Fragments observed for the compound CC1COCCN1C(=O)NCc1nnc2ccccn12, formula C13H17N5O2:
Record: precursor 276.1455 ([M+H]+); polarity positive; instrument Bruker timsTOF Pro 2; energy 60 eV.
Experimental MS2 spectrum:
77.040,0.06
78.035,0.38 (C5H4N+)
93.046,0.40 (C5H5N2+)
104.051,0.03
120.057,0.11 (C6H6N3+)
132.056,1.00 (C7H6N3+)
175.063,0.14 (C8H7N4O+)
